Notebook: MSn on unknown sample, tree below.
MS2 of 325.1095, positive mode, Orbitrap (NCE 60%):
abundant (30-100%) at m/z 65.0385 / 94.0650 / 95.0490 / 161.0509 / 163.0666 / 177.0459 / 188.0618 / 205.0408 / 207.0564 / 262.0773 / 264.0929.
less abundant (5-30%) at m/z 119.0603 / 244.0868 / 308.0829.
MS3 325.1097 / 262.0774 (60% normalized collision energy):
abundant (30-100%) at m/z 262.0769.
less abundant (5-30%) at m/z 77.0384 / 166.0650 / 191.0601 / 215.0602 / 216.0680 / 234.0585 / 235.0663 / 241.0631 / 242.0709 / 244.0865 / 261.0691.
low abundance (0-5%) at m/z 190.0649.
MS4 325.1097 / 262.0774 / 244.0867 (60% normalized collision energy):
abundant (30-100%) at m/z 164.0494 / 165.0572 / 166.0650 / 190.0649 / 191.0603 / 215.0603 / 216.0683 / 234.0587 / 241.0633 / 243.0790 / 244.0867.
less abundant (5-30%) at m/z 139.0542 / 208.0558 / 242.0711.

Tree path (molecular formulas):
C17H14FN4O2+, minus CH5NO2 gives C16H9FN3+
ADDUCT	[M+H]+
FORMULA	C17H13FN4O2
SMILES	c1(Nc2ncc(F)c(Nc3ccccc3C(=O)O)n2)ccccc1
